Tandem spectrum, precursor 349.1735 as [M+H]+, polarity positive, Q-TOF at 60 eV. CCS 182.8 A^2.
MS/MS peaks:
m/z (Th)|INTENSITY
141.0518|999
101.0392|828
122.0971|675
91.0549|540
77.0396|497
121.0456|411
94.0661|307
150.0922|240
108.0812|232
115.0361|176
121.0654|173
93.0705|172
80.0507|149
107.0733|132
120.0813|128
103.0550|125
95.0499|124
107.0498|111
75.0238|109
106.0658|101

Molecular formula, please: C19H22F2N2O2
Candidate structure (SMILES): CC(c1ccc(F)c(F)c1)N(C)C(=O)CN1CCCc2occc2C1
